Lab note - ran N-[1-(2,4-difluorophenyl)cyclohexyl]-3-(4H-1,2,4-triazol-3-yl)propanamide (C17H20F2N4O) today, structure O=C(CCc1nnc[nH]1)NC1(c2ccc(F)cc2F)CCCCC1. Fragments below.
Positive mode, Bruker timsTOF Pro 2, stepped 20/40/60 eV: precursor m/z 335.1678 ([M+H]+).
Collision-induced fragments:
mz <- c(96.056, 124.051, 127.036, 141.078, 153.052, 195.099)
intensity <- c(284, 609, 999, 364, 45, 270)
label <- c("C4H6N3+", "C5H6N3O+", "C7H5F2+", "C5H9N4O+", "C9H7F2+", "C12H13F2+")
CCS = 178.9
